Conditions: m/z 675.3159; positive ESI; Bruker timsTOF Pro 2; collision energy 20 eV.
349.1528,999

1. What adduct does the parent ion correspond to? [2M+Na]+
2. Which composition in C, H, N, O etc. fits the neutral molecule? C19H22N2O3
